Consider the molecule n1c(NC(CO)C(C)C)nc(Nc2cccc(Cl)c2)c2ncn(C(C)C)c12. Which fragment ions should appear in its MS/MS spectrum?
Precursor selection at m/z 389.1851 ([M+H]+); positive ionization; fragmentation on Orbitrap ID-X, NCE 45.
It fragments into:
(69.070,5) <C5H9+>,
(244.039,4) <C11H7ClN5+>,
(261.065,100) <C11H10ClN6+>,
(273.065,7) <C12H10ClN6+>,
(303.112,15) <C14H16ClN6+>,
(315.112,2) <C15H16ClN6+>,
(329.128,4) <C16H18ClN6+>,
(347.138,5) <C16H20ClN6O+>
